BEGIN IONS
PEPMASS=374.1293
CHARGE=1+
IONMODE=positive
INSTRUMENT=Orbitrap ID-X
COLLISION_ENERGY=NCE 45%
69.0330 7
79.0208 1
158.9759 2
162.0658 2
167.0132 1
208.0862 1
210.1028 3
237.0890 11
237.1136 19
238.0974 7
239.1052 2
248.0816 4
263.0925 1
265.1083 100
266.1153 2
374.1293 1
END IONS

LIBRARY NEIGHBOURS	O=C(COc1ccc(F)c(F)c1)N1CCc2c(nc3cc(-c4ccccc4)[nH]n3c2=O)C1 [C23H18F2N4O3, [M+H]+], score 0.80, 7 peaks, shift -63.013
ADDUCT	[M+H]+
NEUTRAL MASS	373.1209
CANDIDATE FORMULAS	C12H23NO12 (0.0 ppm), C14H20FN5O4S (+0.1 ppm), C16H27Cl2F2NS (+2.9 ppm), C17H19N5O3S (+3.1 ppm), C15H21F2N5S2 (+3.7 ppm); 50 CHNOPSFCl formulas within 5 ppm
FORMULA	C17H19N5O3S
NAME	N~6~,N~6~-DIMETHYL-9-OXO-2-PHENYL-5,7,8,9-TETRAHYDROPYRAZOLO[1,5-A]PYRIDO[3,4-D]PYRIMIDINE-6(1H)-SULFONAMIDE
SMILES	CN(C)S(=O)(=O)N1CCc2c(nc3cc(-c4ccccc4)[nH]n3c2=O)C1
